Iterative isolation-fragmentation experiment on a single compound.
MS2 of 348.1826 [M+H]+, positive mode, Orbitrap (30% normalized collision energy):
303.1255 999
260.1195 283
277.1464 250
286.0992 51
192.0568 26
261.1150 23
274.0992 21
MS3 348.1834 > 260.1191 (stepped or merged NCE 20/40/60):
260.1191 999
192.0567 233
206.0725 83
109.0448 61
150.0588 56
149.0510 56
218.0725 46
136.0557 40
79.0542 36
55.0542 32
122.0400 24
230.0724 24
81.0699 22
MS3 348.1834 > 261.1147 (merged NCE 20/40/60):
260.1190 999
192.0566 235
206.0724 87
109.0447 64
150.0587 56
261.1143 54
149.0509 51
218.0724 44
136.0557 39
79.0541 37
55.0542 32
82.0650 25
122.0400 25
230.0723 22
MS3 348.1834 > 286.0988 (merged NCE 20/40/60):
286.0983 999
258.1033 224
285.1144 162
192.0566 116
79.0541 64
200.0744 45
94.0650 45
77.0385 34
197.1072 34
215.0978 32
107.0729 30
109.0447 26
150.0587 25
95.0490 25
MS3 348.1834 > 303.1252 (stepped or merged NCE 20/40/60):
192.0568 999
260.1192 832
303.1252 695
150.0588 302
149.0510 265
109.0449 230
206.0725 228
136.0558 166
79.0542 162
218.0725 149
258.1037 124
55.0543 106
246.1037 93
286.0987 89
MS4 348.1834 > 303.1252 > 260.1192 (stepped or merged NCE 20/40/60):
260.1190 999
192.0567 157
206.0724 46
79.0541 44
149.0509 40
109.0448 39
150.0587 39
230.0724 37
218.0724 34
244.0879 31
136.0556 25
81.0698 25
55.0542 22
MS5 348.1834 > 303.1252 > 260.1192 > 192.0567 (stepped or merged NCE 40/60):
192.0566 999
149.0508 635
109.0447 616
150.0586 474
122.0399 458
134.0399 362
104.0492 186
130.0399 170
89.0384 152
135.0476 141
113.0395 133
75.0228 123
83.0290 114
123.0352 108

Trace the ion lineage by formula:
C17H23FN5O2+ -(C3H8N2O)-> C14H15FN3O+
C17H23FN5O2+ -(C4H9NO)-> C13H14FN4O+
C17H23FN5O2+ -(C2H10N2)-> C15H13FN3O2+
C17H23FN5O2+ -(C2H7N)-> C15H16FN4O2+ -(CHNO)-> C14H15FN3O+ -(C5H8)-> C9H7FN3O+
1. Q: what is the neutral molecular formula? C17H22FN5O2
2. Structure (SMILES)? CCNC(=O)N1CCC(Cc2n[nH]c(=O)n2-c2ccccc2F)CC1
